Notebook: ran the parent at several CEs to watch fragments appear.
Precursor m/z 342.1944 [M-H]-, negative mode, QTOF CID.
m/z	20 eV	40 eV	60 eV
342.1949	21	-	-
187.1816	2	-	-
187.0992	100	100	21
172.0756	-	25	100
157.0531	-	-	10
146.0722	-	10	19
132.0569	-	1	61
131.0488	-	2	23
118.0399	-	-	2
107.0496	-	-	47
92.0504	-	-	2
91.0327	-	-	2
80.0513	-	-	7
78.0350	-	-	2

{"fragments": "187.0992 C10H11N4-, 146.0722 C8H8N3-, 132.0569 C7H6N3-, 107.0496 C7H7O-", "formula": "C18H25N5O2", "smiles": "Cc1cc(C)n(-c2ccc(NC(=O)NCCC3CCCCO3)cn2)n1"}
